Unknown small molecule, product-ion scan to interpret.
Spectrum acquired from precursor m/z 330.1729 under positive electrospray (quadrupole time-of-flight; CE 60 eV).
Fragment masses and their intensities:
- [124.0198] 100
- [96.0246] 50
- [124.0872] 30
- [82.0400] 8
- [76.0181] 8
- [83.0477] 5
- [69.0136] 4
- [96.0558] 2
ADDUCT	[M+H]+
NEUTRAL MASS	329.1652
FRAGMENTS	124.0872 C6H10N3+, 124.0198 C6H3FNO+, 96.0246 C5H3FN+
FORMULA	C17H20FN5O
RDBE	10
GROUPS	amide, pyridine, piperidine, aryl fluoride
SMILES	O=C(c1ccncc1F)N1CCCCC1c1nnc2n1CCCC2
